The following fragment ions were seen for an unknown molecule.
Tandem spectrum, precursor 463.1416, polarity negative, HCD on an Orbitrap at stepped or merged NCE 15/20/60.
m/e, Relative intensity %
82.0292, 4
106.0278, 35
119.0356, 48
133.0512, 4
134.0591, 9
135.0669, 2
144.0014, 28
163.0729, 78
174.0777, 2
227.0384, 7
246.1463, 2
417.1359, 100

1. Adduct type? [M+HCOO]-
2. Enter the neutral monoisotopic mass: 418.1433
3. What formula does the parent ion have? C19H21ClFN8O3-
4. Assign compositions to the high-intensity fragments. 417.1359 C18H19ClFN8O-, 119.0356 C5H3N4-, 82.0292 C4H4NO-
5. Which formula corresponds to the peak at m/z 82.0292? C4H4NO-
6. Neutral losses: CH2O2 (formic acid from the adduct) to 417.1359
7. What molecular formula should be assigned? C18H20ClFN8O
8. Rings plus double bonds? 12
9. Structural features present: amide, tertiary amine, benzene ring, piperazine, pyrimidine, aryl fluoride, aryl chloride
10. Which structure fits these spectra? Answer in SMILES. CCn1nnc2c(N3CCN(CC(=O)Nc4ccc(F)c(Cl)c4)CC3)ncnc21
